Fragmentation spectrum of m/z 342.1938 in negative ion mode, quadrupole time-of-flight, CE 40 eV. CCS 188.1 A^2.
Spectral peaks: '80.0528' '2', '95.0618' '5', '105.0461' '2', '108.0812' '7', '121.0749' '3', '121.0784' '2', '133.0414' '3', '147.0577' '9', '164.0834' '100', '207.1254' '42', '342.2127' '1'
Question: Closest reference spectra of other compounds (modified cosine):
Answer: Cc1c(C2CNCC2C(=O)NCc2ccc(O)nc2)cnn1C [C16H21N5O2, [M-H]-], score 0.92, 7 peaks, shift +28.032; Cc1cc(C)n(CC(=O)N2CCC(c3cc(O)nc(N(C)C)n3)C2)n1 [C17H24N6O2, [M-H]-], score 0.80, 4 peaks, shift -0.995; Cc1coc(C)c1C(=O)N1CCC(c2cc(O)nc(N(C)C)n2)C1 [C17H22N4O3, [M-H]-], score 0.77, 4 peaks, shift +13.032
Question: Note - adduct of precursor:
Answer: [M-H]-
Question: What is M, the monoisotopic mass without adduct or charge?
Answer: 343.2008
Question: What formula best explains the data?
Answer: C18H25N5O2
Question: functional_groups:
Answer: amide; pyrrolidine; pyrazole
Question: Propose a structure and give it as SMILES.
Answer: Cc1c(C2CN(C(=O)c3cc[nH]c3C(C)C)CC2C(N)=O)cnn1C
Question: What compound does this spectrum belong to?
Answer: (3R,4S)-4-(1,5-dimethyl-1H-pyrazol-4-yl)-1-[2-(propan-2-yl)-1H-pyrrole-3-carbonyl]pyrrolidine-3-carboxamide
